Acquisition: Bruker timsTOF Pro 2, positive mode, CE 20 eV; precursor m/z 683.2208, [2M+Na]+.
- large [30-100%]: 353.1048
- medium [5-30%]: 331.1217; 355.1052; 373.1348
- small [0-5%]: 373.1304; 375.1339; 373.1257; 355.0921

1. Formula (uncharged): C16H18N4O2S
